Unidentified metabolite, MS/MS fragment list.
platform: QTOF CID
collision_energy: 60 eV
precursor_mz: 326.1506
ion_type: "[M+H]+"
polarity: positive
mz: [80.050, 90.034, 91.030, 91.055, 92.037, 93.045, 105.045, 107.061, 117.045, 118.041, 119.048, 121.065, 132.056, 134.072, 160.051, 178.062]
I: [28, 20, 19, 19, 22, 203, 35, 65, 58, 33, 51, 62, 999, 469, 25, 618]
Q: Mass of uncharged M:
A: 325.1426
Q: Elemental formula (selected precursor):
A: C18H20N3O3+
Q: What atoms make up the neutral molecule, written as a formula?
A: C18H19N3O3
Q: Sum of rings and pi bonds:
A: 11
Q: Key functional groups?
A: ester; methoxy; benzene ring; pyridine; imidazole
Q: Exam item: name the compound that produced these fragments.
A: 2-(4-methoxyphenyl)propyl 3-methyl-3H-imidazo[4,5-b]pyridine-6-carboxylate
Q: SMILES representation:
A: O(C)c1ccc(C(C)COC(=O)c2cnc3c(c2)ncn3C)cc1
